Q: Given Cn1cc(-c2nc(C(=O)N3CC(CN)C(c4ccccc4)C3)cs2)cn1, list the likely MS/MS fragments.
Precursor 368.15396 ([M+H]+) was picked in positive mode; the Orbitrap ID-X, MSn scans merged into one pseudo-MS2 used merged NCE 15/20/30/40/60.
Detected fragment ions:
56.97928:9
91.05409:24 = C7H7+
117.06974:4 = C9H9+
120.05550:57
128.06192:9 = C10H8+
129.06973:5 = C10H9+
131.08540:15 = C10H11+
137.01666:3 = C6H5N2S+
143.08532:3 = C11H11+
158.09615:3 = C11H12N+
160.11193:4 = C11H14N+
164.02763:25 = C7H6N3S+
193.05407:4 = C8H9N4S+
194.03813:10 = C8H8N3OS+
205.05416:5 = C9H9N4S+
209.04911:7 = C8H9N4OS+
210.03324:66
221.04903:4 = C9H9N4OS+
350.14275:4 = C19H20N5S+
368.15315:100 = C19H22N5OS+
